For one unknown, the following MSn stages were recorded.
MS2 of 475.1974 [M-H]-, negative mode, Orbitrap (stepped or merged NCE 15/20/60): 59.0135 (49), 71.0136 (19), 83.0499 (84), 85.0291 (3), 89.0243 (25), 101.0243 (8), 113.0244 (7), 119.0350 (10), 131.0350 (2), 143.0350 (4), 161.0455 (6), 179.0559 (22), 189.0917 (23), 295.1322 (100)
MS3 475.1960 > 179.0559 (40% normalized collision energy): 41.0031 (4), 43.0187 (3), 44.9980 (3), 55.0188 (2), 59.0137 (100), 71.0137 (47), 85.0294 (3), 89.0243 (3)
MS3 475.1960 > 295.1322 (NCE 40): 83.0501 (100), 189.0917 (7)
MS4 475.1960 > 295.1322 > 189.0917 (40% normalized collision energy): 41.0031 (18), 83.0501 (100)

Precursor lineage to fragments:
C25H31O9- -(C19H20O3)-> C6H11O6-
C25H31O9- -(C6H12O6)-> C19H19O3- -(C7H6O)-> C12H13O2-
1. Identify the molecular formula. C25H32O9
2. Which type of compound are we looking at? Linear diarylheptanoids
3. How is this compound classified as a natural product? Shikimates and Phenylpropanoids > Diarylheptanoids > Linear diarylheptanoids
4. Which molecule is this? 1,7-bis(4-hydroxyphenyl)-5-[(2R,3R,4S,5S,6R)-3,4,5-trihydroxy-6-(hydroxymethyl)oxan-2-yl]oxyheptan-3-one
5. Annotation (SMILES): O=C(CCc1ccc(O)cc1)CC(CCc1ccc(O)cc1)OC1OC(CO)C(O)C(O)C1O
6. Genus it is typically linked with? Betula
